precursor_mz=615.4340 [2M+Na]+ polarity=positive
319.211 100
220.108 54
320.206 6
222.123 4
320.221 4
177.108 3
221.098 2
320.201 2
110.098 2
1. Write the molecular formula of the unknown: C15H28N4O2
2. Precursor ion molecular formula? C30H56N8NaO4+
3. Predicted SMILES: CN(CC1CCC1)C(=O)NCCCN1CCCC1C(N)=O
4. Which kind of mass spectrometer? Bruker timsTOF Pro 2
5. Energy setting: 60 eV
6. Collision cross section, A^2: 244.7
